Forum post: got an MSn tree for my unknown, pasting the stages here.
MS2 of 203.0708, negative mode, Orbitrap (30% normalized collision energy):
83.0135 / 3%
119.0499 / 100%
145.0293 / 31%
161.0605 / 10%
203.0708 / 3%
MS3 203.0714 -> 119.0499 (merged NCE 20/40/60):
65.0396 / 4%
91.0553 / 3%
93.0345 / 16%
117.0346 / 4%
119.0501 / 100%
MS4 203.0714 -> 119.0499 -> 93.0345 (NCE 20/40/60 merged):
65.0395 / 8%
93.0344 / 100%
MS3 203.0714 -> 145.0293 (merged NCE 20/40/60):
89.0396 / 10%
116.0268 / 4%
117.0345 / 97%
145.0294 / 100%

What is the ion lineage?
C12H11O3- -(C4H4O2)-> C8H7O- -(C2H2)-> C6H5O-
C12H11O3- -(C3H6O)-> C9H5O2-
ADDUCT	[M-H]-
FORMULA	C12H12O3
NAME	(3Z,5E)-4-hydroxy-6-(4-hydroxyphenyl)hexa-3,5-dien-2-one
SMILES	CC(=O)C=C(O)C=Cc1ccc(O)cc1
